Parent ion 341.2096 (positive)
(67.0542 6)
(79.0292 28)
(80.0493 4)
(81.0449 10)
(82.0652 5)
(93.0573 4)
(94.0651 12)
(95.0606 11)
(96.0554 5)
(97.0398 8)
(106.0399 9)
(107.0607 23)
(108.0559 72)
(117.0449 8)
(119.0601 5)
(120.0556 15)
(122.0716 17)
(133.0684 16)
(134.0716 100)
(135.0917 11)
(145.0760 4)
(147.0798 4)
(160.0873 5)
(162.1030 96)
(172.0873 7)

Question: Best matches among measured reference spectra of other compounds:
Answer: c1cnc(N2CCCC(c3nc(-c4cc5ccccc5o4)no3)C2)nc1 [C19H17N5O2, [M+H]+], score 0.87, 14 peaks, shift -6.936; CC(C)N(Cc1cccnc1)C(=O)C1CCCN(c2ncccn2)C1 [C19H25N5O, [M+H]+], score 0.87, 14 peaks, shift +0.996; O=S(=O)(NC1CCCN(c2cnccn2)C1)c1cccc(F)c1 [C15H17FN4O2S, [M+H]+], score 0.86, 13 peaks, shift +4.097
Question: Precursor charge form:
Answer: [M+H]+
Question: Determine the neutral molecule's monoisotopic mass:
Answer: 340.2012
Question: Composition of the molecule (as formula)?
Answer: C18H24N6O
Question: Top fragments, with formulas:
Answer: 162.1030 C9H12N3+, 134.0716 C7H8N3+, 108.0559 C5H6N3+, 107.0607 C6H7N2+, 79.0292 C4H3N2+
Question: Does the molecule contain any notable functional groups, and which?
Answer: amide, piperidine, pyrrolidine, pyrazole
Question: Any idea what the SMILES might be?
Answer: Cn1cc(C2CCCN2C(=O)C2CCCN(c3cnccn3)C2)cn1
Question: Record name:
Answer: 2-{3-[2-(1-methyl-1H-pyrazol-4-yl)pyrrolidine-1-carbonyl]piperidin-1-yl}pyrazine
Question: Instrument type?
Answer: Bruker timsTOF Pro 2
Question: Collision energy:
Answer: 60 eV
Question: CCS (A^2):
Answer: 182.5
